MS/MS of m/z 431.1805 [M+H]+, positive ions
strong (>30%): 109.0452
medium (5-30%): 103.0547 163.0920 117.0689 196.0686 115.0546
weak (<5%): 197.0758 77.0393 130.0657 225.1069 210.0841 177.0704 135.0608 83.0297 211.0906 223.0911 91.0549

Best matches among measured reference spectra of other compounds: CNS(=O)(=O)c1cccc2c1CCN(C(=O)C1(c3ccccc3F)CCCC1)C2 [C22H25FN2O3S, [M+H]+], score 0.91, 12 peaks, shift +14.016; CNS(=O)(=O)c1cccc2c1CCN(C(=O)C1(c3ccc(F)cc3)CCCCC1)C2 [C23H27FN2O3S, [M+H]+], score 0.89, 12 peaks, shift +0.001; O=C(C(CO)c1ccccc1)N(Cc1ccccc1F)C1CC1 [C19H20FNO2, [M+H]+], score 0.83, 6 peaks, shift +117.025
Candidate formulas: C23H27FN2O3S (+1.4 ppm), C18H36ClO5PS (+5.3 ppm), C16H28F2N2O9 (-7.1 ppm), C13H31N6O6PS (-7.2 ppm), C20H37Cl2FS2 (+8.0 ppm); 175 CHNOPSFCl formulas within 10 ppm
Candidate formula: C23H27FN2O3S
Q: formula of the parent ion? C23H28FN2O3S+
Peak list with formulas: 163.0920 C11H12F+; 117.0689 C9H9+; 115.0546 C9H7+; 109.0452 C7H6F+; 103.0547 C8H7+
Characteristic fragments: 109.0452 = fluorobenzyl
Annotated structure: CN(C)S(=O)(=O)c1cccc2c1CCN(C(=O)C1(c3cccc(F)c3)CCCC1)C2
MS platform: Bruker timsTOF Pro 2
CE: 60 eV
CCS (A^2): 198.6
